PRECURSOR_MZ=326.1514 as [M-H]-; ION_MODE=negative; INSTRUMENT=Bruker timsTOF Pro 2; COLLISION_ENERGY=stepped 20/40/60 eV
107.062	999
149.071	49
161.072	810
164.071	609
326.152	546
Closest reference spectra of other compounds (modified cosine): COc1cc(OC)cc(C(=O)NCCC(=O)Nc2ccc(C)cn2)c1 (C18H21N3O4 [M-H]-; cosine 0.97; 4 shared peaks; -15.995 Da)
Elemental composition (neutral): C18H21N3O3
Propose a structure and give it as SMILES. CCOc1ccc(C(=O)NCCC(=O)Nc2ccc(C)cn2)cc1
